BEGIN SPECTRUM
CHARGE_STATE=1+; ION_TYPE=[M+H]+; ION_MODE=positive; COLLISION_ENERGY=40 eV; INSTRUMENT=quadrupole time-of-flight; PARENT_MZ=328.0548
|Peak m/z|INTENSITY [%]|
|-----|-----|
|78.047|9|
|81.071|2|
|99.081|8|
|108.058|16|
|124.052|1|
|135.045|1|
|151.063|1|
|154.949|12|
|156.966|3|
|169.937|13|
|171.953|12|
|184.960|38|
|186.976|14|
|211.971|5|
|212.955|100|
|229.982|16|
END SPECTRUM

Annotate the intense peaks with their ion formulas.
229.982 C8H9BrNO2+; 212.955 C8H6BrO2+; 186.976 C7H8BrO+; 184.960 C7H6BrO+; 108.058 C7H8O+
How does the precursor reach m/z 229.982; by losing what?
C6H10O
Candidate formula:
C14H18BrNO3
Structural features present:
amide; methoxy; benzene ring; aryl bromide
What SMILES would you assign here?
c1c(OC)ccc(Br)c1C(=O)NC1(C)CCCOC1
